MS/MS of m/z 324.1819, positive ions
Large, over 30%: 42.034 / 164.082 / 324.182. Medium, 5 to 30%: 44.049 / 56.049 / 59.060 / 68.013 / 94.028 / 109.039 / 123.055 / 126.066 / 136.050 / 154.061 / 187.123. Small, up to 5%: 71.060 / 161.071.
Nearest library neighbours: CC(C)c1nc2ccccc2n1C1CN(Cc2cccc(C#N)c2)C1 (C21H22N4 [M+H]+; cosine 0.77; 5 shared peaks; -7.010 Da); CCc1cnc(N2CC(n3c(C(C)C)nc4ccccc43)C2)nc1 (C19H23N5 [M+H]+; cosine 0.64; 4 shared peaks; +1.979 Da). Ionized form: [M+H]+. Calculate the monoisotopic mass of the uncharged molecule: 323.1746. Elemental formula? C18H21N5O. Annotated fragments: 187.123 C12H15N2+; 164.082 C8H10N3O+; 136.050 C6H6N3O+; 109.039 C5H5N2O+; 42.034 C2H4N+. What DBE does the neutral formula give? 11. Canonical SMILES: N1(c2cc(=O)n(C)cn2)CC(n2c(C(C)C)nc3ccccc32)C1. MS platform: Orbitrap ID-X, MSn scans merged into one pseudo-MS2. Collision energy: stepped or merged NCE 20/30/40/60.
